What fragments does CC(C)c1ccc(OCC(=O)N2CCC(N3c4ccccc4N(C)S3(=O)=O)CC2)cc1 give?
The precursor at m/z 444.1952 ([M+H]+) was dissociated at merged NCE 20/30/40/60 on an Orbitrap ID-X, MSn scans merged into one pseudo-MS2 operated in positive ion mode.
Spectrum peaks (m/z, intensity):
m/z	INTENSITY %
65.0385	10
82.0650	9
84.0807	14
107.0491	13
119.0603	34
120.0681	19
133.0760	22
149.0960	18
156.0808	11
159.0916	69
171.0918	10
172.0996	11
187.1229	100
218.1175	10
230.1539	12
232.1697	9
258.1488	12
260.1645	20
380.2330	33
444.1947	90
